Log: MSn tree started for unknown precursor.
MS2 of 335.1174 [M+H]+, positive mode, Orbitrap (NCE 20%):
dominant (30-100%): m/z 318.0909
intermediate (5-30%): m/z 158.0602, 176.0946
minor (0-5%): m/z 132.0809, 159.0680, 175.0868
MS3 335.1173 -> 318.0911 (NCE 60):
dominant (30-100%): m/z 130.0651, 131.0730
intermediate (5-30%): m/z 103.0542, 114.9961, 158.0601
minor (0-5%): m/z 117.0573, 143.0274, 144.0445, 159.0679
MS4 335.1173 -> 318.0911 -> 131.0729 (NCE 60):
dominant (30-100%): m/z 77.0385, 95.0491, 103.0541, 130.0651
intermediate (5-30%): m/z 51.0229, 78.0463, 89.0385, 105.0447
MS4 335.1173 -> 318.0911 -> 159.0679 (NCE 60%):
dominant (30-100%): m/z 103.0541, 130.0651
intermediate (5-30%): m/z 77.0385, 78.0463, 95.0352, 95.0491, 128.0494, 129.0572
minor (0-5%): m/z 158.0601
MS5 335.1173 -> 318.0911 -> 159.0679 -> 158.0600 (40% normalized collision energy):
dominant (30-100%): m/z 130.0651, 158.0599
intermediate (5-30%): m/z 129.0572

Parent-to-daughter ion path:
C15H19N4O3S+ -(H3N)-> C15H16N3O3S+ -(C6H7N2O3S)-> C9H9N+
C15H19N4O3S+ -(H3N)-> C15H16N3O3S+ -(C5H7N2O2S)-> C10H9NO+ -(H)-> C10H8NO+
formula	C15H18N4O3S
name	1-[(1-ethyl-1H-pyrazol-4-yl)sulfonyl]-1,2,3,4-tetrahydroquinoline-5-carboxamide
smiles	CCn1cc(S(=O)(=O)N2CCCc3c(C(N)=O)cccc32)cn1
